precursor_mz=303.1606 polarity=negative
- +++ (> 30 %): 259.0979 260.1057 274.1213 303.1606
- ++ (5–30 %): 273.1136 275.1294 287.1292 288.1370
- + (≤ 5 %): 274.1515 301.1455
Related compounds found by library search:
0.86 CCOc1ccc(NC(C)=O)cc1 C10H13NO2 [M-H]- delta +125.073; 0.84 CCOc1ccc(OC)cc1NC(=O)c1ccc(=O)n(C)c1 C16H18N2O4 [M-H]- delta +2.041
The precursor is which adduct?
[M-H]-
State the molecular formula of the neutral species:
C19H20N4
rdbe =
12
Elucidated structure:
CCCc1nc2c(C)cc(-c3nc4ccccc4n3C)cc2[nH]1
Instrument:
Orbitrap ID-X
CE:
NCE 60%
